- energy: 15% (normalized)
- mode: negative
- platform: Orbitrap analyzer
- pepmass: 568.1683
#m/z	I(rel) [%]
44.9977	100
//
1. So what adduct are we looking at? [M+HCOO]-
2. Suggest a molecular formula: C28H27ClF5NO
3. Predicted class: Benzenoids > Benzene and substituted derivatives > Diphenylmethanes
4. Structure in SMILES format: OC1(c2ccc(Cl)c(C(F)(F)F)c2)CCN(CCCC(c2ccc(F)cc2)c2ccc(F)cc2)CC1
5. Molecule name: Penfluridol
